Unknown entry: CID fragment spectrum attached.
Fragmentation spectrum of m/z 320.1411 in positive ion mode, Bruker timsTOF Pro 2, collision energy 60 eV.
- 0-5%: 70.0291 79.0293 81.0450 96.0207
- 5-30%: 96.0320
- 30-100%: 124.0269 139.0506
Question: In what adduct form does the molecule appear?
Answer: [M+H]+
Question: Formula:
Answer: C16H18FN3O3
Question: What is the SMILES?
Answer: COc1cc(C(=O)N2CC(O)CC2c2cccc(F)c2)nn1C
